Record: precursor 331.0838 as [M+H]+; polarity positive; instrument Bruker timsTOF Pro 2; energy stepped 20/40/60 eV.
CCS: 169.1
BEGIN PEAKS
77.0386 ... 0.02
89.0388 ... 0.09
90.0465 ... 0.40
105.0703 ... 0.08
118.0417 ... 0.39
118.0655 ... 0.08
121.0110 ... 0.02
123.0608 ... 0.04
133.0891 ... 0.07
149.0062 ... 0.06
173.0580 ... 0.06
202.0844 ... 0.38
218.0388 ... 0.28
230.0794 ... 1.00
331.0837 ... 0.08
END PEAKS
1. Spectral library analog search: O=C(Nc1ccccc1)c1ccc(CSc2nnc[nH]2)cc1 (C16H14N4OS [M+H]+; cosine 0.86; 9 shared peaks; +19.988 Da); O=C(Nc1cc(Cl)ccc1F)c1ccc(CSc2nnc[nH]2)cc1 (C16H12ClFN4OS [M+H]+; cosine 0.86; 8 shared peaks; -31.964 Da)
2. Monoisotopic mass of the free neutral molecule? 330.0762
3. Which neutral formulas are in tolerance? C13H13F3N4OS (+0.9 ppm), C18H10N4O3 (+3.7 ppm), C7H15F5N4O3S (-6.0 ppm), C9H13F3N4O6 (-6.7 ppm), C11H17ClF2N2O5 (-8.7 ppm); 83 CHNOPSFCl formulas within 10 ppm
4. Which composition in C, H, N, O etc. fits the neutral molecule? C13H13F3N4OS
5. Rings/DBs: 8
6. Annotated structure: CN(CC(F)(F)F)C(=O)c1ccc(CSc2nnc[nH]2)cc1
